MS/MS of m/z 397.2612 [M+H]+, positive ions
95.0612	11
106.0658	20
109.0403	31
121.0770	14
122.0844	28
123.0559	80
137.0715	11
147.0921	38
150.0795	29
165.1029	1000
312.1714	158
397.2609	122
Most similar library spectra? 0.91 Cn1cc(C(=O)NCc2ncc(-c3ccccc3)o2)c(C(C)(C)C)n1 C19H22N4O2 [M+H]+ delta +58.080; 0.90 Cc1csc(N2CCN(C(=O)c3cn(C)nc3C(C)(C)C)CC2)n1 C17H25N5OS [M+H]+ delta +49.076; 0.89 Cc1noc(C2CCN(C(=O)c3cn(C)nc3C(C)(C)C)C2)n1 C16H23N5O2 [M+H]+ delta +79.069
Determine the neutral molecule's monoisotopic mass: 396.2525
Formulas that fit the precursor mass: C16H32N10S (+1.8 ppm), C23H32N4O2 (+3.5 ppm), C20H36ClF3N2 (+5.1 ppm), C15H36N6O4S (+5.2 ppm); 43 CHNOPSFCl formulas within 10 ppm
Molecular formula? C23H32N4O2
What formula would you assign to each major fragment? 312.1714 C18H22N3O2+; 165.1029 C9H13N2O+; 147.0921 C9H11N2+
Which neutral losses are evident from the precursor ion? C5H11N (piperidine) to 312.1714
What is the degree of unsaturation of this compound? 10
Identify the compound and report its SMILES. Cc1cccc(N(CC(=O)N2CCCCC2)C(=O)c2cn(C)nc2C(C)(C)C)c1
MS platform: Bruker timsTOF Pro 2
CE: stepped 20/40/60 eV
